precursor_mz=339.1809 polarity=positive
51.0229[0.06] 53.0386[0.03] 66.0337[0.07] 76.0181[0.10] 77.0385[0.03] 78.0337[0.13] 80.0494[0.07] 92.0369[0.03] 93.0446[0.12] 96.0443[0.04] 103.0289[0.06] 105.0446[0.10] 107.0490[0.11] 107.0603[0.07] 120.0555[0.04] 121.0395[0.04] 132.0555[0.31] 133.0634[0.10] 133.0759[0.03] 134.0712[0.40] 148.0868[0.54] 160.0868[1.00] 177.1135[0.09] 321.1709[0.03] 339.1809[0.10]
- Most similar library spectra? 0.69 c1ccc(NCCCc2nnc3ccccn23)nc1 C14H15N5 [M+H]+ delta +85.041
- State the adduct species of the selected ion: [M+H]+
- Theoretical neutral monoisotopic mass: 338.1743
- Possible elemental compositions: C16H26ClF3N2 (-0.1 ppm), C19H22N4O2 (-1.9 ppm), C11H24ClFN8O (-2.8 ppm); 20 CHNOPSFCl formulas within 5 ppm
- Deduce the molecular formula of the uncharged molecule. C19H22N4O2
- Major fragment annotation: 177.1135 C9H13N4+; 160.0868 C9H10N3+; 148.0868 C8H10N3+; 134.0712 C7H8N3+; 133.0634 C7H7N3+; 132.0555 C7H6N3+; 107.0490 C7H7O+; 66.0337 C4H4N+
- Are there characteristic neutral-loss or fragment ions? 107.0490 = hydroxybenzyl, 77.0385 = phenyl
- Proposed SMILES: CCOc1ccc(CC(=O)NCCc2nc3cccnc3n2C)cc1
- Name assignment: 2-(4-ETHOXYPHENYL)-N-(2-{3-METHYL-3H-IMIDAZO[4,5-B]PYRIDIN-2-YL}ETHYL)ACETAMIDE
- Which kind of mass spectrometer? Orbitrap ID-X, MSn scans merged into one pseudo-MS2
- CE: NCE 20/30/40/60 merged
